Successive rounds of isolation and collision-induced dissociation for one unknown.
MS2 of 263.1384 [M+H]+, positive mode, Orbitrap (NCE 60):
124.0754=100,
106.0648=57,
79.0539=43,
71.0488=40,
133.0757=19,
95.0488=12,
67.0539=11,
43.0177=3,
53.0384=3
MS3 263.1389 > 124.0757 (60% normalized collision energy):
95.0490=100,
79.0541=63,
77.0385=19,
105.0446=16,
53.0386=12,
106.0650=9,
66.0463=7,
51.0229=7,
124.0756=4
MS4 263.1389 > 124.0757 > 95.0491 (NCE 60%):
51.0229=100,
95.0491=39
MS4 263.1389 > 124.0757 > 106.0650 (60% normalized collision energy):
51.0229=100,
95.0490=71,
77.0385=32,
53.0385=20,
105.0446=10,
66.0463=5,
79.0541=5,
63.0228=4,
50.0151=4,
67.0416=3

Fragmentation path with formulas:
C14H19N2O3+ -(C7H9NO2)-> C7H10NO+ -(CH3N)-> C6H7O+
C14H19N2O3+ -(C7H9NO2)-> C7H10NO+ -(H2O)-> C7H8N+
FORMULA	C14H18N2O3
SMILES	Cc1cc(C)nc(C(=O)NC2CC(CC(=O)O)C2)c1
